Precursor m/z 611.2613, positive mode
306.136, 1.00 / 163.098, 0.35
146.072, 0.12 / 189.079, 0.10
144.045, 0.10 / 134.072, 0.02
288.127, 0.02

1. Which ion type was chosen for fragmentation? [2M+H]+
2. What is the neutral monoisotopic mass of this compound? 305.1277
3. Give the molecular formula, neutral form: C17H15N5O
4. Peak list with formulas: 306.136 C17H16N5O+; 189.079 C9H9N4O+; 163.098 C8H11N4+; 146.072 C8H8N3+; 144.045 C9H6NO+
5. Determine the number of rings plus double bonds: 13
6. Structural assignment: O=C(NCCc1nnc2ccccn12)c1cc2ccccc2[nH]1
7. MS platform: Bruker timsTOF Pro 2
8. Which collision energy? stepped 20/40/60 eV
9. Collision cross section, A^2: 222.7
